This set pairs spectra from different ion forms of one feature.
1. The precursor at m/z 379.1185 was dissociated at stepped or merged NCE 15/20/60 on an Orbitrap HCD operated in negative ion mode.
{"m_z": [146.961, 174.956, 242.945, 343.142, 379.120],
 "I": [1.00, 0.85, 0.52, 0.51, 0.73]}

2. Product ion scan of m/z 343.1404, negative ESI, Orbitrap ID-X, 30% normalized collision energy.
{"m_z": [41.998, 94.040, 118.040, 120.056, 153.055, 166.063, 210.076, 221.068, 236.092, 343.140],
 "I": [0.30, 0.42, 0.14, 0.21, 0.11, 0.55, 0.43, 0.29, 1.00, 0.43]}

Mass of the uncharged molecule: 344.1491 from 379.1185 as [M+Cl]-, 344.1477 from 343.1404 as [M-H]-.
Formula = C17H20N4O4
Fragments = from the [M-H]- precursor, 236.092 C12H14NO4-; 210.076 C10H12NO4-; 120.056 C6H6N3-; 94.040 C4H4N3-; 41.998 CNO-
Name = 3,4,5-trimethoxy-N-[1-(pyrazin-2-yl)azetidin-3-yl]benzamide
Smiles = COc1cc(C(=O)NC2CN(c3cnccn3)C2)cc(OC)c1OC
